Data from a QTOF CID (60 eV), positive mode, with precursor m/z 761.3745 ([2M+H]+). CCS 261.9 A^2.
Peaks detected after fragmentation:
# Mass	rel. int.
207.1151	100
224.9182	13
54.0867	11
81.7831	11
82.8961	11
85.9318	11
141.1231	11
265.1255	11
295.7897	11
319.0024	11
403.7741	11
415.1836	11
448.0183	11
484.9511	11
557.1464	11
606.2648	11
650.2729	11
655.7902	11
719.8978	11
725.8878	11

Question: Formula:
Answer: C21H24N4O3
Question: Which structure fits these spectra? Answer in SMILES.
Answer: c1cc(CC)ccc1-c1noc(CN(C)CC(=O)Nc2cccc(OC)c2)n1
